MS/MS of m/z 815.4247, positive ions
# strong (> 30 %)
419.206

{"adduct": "[2M+Na]+", "formula": "C22H28N4O3", "fragments": "419.206 C22H28N4NaO3+", "instrument": "Bruker timsTOF Pro 2", "collision_energy": "40 eV", "ccs": "281.4"}
